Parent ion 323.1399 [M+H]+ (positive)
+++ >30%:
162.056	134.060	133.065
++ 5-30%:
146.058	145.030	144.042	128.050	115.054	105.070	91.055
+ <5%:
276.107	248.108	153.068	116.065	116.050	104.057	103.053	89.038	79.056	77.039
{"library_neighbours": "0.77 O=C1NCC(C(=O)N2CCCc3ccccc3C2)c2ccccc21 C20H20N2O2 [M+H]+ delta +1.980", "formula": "C19H18N2O3", "diagnostic_ions": "91.055 = benzyl/tropylium", "smiles": "O=C1NCC(C(=O)NC2c3ccccc3CC2O)c2ccccc21", "instrument": "Bruker timsTOF Pro 2", "collision_energy": "40 eV", "ccs": "172.9"}
